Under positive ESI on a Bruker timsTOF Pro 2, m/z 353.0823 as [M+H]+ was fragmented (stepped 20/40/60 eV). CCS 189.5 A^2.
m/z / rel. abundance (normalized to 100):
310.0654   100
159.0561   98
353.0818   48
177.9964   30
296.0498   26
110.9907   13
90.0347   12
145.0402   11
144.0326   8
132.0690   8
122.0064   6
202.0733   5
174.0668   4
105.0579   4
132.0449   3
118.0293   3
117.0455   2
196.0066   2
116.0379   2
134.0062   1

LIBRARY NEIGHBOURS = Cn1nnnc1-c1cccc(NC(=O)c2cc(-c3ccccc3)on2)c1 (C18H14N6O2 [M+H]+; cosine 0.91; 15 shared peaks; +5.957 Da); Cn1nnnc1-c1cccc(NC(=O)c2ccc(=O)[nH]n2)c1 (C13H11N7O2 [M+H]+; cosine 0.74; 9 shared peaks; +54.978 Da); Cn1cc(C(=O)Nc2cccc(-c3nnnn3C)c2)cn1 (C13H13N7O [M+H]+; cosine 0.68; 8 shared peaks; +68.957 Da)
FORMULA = C16H12N6O2S
PRECURSOR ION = C16H13N6O2S+
SMILES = Cn1nnnc1-c1cccc(NC(=O)c2cc(-c3cccs3)on2)c1
NAME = N-[3-(1-methyl-1H-1,2,3,4-tetrazol-5-yl)phenyl]-5-(thiophen-2-yl)-1,2-oxazole-3-carboxamide
